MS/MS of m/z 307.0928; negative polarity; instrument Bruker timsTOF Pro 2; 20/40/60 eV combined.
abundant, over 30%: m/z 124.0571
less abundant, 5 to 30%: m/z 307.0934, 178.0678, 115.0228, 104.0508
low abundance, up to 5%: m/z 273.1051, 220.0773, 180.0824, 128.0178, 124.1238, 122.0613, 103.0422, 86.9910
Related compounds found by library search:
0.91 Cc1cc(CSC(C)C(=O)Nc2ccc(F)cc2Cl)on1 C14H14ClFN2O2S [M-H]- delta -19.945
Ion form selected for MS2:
[M-H]-
Possible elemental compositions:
C13H11F3N6 (+1.1 ppm), C15H17FN2O2S (+1.9 ppm), C14H19ClF2O3 (+3.2 ppm), C13H22FO3PS (-3.4 ppm), C7H16ClF3N6O2 (+8.2 ppm); 53 CHNOPSFCl formulas within 10 ppm
So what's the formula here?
C15H17FN2O2S
What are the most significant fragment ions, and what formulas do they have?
178.0678 C10H9FNO-, 128.0178 C5H6NOS-, 124.0571 C7H7FN-, 104.0508 C7H6N-
Annotation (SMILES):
c1(F)cc(NC(=O)C(C)SCc2cc(C)no2)ccc1C
